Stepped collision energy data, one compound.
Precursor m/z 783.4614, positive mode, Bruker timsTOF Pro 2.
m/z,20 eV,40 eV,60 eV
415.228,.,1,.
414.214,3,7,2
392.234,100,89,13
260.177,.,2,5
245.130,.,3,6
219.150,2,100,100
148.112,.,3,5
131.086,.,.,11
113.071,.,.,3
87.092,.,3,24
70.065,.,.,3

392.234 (C24H30N3O2+) is most intense at low collision energy but is overtaken by 219.150 (C13H19N2O+) at high collision energy.
Question: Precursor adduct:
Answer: [2M+H]+
Question: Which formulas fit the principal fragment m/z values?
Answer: 392.234 C24H30N3O2+; 219.150 C13H19N2O+; 131.086 C10H11+; 87.092 C4H11N2+
Question: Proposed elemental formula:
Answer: C24H29N3O2
Question: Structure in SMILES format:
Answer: O=C(CCc1ccccc1)N1CCC(NC(=O)NC2CCC2c2ccccc2)C1
Question: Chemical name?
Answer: rac-3-[(1R,2R)-2-phenylcyclobutyl]-1-[1-(3-phenylpropanoyl)pyrrolidin-3-yl]urea
